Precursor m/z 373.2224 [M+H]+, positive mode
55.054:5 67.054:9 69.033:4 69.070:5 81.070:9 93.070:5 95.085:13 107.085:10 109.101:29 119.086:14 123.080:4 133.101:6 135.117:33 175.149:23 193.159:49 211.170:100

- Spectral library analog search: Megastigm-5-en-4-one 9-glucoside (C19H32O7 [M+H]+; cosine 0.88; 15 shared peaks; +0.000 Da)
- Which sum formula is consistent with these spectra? C19H32O7
- Count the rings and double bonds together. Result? 4
- Which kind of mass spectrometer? Orbitrap ID-X
- CE: NCE 15/20/60 merged
